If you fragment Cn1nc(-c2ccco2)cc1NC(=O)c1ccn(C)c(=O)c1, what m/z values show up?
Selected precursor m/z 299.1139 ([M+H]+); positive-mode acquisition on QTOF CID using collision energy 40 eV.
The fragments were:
67.018,8%(C4H3O+)  68.049,3%(C4H6N+)  78.034,23%(C5H4N+)  80.050,100%(C5H6N+)  92.050,12%(C6H6N+)  108.045,88%(C6H6NO+)  110.061,10%(C6H8NO+)  119.061,25%(C7H7N2+)  134.072,3%(C7H8N3+)  135.055,10%(C7H7N2O+)  136.040,93%(C7H6NO2+)  136.087,6%(C7H10N3+)  137.072,6%  162.066,20%(C8H8N3O+)  164.082,26%(C8H10N3O+)  165.063,4%  165.068,5%  190.061,21%(C9H8N3O2+)  212.082,3%  271.119,8%(C14H15N4O2+)
Collision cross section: 174.7
